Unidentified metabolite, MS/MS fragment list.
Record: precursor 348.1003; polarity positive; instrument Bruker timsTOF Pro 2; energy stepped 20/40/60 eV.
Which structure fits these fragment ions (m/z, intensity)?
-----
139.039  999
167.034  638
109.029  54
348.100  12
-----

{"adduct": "[M+H]+", "formula": "C18H18ClNO4", "groups": "amide; benzene ring; aryl chloride", "smiles": "Cc1occc(=O)c1OCC(=O)N1CCCc2ccc(Cl)c(C)c21"}
